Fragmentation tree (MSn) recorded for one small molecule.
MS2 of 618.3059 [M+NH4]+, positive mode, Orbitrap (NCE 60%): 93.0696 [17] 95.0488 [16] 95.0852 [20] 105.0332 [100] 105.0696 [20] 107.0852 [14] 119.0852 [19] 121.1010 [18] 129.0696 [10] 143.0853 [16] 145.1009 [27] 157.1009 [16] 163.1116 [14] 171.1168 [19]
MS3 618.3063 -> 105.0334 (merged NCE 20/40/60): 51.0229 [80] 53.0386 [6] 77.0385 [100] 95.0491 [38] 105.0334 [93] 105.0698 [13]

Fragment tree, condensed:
C36H44NO8+ -(C29H39NO7)-> C7H5O+
formula	C36H40O8
smiles	C1(C)=CC2C(OC(=O)c3ccccc3)C(C)CC2(OC(C)=O)C(=O)C(C)C=CC(C)(C)C(=O)CC1OC(=O)c1ccccc1
